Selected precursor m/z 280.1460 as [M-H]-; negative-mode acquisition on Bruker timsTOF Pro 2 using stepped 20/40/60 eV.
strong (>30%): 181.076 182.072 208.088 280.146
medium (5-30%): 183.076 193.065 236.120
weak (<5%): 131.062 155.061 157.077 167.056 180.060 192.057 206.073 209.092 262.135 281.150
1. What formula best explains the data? C17H19N3O
2. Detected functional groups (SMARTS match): alcohol, aniline nitrogen, nitrile, benzene ring, pyridine
3. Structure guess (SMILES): Cc1ccc2ncc(C#N)c(NC3CC(O)C3(C)C)c2c1
4. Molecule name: 4-[(3-hydroxy-2,2-dimethylcyclobutyl)amino]-6-methylquinoline-3-carbonitrile
